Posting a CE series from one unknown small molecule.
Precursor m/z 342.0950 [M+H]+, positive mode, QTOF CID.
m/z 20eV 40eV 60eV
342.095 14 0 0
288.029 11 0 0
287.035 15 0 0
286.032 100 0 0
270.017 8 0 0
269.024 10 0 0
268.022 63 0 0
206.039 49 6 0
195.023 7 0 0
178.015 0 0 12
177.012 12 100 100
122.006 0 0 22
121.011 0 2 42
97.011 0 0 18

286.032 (C10H12N3O3S2+) is most intense at low collision energy but is overtaken by 177.012 (C8H5N2OS+) at high collision energy.
Fragmentation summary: 286.032 C10H12N3O3S2+; 268.022 C10H10N3O2S2+; 206.039 C9H8N3OS+; 177.012 C8H5N2OS+
Give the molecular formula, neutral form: C14H19N3O3S2
SMILES: c1c(-c2cccs2)n[nH]c1C(=O)NCCS(=O)(=O)C(C)(C)C
